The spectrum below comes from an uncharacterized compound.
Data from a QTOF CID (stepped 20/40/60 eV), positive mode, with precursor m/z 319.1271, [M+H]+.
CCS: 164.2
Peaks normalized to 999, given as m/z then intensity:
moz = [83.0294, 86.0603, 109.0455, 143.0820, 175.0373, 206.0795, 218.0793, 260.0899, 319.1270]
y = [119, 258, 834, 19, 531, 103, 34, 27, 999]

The [M+H]+ assignment implies a neutral mass of 319.1271 - 1.0073 = 318.1198 Da.
formula_candidates=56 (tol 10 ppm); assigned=C14H17F3N2O3; error=+2.2 ppm; rdbe=6
Given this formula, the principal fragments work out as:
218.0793 C10H11F3NO+, loss of C4H7NO2
206.0795 C9H11F3NO+, loss of C5H7NO2
175.0373 C8H6F3O+, loss of C6H12N2O2
86.0603 C4H8NO+, loss of C10H10F3NO2
Output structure C1CNCC(C(=O)N(C)Cc2ccccc2OC(F)(F)F)O1, formula C14H17F3N2O3.
